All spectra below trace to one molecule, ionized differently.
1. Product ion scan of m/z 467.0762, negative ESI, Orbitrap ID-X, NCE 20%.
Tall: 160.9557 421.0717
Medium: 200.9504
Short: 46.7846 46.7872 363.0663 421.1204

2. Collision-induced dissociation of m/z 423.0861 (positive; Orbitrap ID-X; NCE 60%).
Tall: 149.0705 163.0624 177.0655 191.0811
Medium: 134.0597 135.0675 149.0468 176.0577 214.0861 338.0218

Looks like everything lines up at 422.0780 from 467.0762 as [M+HCOO]-; 422.0788 from 423.0861 as [M+H]+ neutral.
Empirical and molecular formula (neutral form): C20H20Cl2N2O4
Give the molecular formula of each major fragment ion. from the [M+HCOO]- precursor, 421.0717 C20H19Cl2N2O4-; 363.0663 C18H17Cl2N2O2-; 200.9504 C8H3Cl2O2-; 160.9557 C6H3Cl2O-
Propose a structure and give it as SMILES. c1cc(OCC(=O)Nc2ccc3c(c2)OCC(C)(C)C(=O)N3C)c(Cl)cc1Cl
